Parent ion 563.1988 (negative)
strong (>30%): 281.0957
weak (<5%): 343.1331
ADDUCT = [2M-H]-
FORMULA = C13H18N2O3S
FRAGMENTS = 281.0957 C13H17N2O3S-
INSTRUMENT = Bruker timsTOF Pro 2
COLLISION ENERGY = 20 eV
CCS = 231.7
